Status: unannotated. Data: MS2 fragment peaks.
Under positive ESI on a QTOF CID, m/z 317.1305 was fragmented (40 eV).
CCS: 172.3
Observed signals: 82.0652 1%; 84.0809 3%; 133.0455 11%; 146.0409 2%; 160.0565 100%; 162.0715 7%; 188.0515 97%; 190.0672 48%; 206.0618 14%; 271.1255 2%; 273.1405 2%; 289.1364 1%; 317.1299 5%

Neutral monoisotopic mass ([M+H]+): 317.1305 - 1.0073 = 316.1232 Da
Filtering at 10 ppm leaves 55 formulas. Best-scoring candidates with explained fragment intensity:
C8H19F2N6O3P +2.5 ppm, 96%
C11H25ClN2O4S +2.7 ppm, 94%
C17H17FN2O3 +2.9 ppm, 96%
C10H25N2O5PS +3.3 ppm, 95%
C9H21FN4O5S +4.9 ppm, 94%
Equal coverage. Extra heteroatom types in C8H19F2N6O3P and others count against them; C17H17FN2O3 stands (+2.9 ppm, RDBE 10).
How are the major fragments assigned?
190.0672 C11H9FNO+, loss of C6H9NO2
188.0515 C11H7FNO+, loss of C6H11NO2
162.0715 C10H9FN+, loss of C7H9NO3
160.0565 C10H7FN+, loss of C7H11NO3
Pieces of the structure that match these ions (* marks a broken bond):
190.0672 *C(=O)c1cc2ccc(F)cc2nc1C
188.0515 *C(=O)c1cc2ccc(F)cc2nc1C
162.0715 *c1cc2ccc(F)cc2nc1C
160.0565 *c1cc2ccc(F)cc2nc1C
Structure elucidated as C1CCCC(C(=O)O)N1C(=O)c1cc2ccc(F)cc2nc1C; its formula is C17H17FN2O3.
Why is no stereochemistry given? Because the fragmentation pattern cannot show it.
